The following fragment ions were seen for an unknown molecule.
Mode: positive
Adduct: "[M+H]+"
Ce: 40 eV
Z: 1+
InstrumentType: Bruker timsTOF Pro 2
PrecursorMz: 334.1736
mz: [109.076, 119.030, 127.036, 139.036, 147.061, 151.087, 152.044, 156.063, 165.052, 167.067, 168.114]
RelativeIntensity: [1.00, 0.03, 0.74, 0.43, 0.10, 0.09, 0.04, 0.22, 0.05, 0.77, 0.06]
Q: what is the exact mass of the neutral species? 333.1653
What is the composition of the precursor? C18H22F2N3O+
Fragment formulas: 167.067 C10H9F2+, 127.036 C7H5F2+, 109.076 C6H9N2+
Note: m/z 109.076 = C6H9N2+
Precursor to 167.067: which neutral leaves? C8H13N3O
Formula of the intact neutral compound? C18H21F2N3O
RDBE: 9
Moieties: amide; benzene ring; pyrazole; aryl fluoride
Structure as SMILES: Cc1n[nH]c(C)c1CCC(=O)NC1(c2ccc(F)cc2F)CCC1
